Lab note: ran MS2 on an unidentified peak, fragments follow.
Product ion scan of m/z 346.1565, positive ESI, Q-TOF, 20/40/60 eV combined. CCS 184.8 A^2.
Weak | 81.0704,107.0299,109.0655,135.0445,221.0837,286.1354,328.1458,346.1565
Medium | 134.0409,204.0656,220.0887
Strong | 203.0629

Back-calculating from [M+H]+, 346.1565 - 1.0073 yields a neutral mass of 345.1492 Da.
56 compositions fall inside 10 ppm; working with C18H20FN3O3 (+1.0 ppm; RDBE 10).
Interpretation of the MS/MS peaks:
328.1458 C18H19FN3O2+, loss of water (H2O)
286.1354 C16H17FN3O+, loss of acetic acid (C2H4O2)
220.0887 C11H11FN3O+, loss of C7H10O2
203.0629 C11H8FN2O+, loss of C7H13NO2
Portions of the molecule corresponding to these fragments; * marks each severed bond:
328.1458 *C(=O)CC1(NC(=O)c2cc(-c3ccc(F)cc3)n(C)n2)CCCC1
286.1354 *C1(NC(=O)c2cc(-c3ccc(F)cc3)n(C)n2)CCCC1
220.0887 *NC(=O)c1cc(-c2ccc(F)cc2)n(C)n1
203.0629 *C(=O)c1cc(-c2ccc(F)cc2)n(C)n1
The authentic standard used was 2-{1-[5-(4-fluorophenyl)-1-methyl-1H-pyrazole-3-amido]cyclopentyl}acetic acid, C18H20FN3O3, SMILES Cn1nc(C(=O)NC2(CC(=O)O)CCCC2)cc1-c1ccc(F)cc1.
